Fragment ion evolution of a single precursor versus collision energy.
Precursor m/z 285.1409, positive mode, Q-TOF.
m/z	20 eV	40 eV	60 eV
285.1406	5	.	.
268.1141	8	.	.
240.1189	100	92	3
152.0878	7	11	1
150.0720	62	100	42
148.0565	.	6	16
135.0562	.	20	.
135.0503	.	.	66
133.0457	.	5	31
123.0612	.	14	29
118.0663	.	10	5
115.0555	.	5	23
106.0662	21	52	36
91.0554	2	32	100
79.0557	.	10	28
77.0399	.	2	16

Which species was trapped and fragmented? [M+H]+
Assign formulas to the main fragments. 240.1189 C16H15FN+, 152.0878 C9H11FN+, 150.0720 C9H9FN+, 148.0565 C9H7FN+, 135.0503 C8H6FN+, 133.0457 C9H6F+, 123.0612 C8H8F+
What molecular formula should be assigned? C17H17FN2O
Give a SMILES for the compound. NC(C(=O)N1CCc2c(F)cccc2C1)c1ccccc1
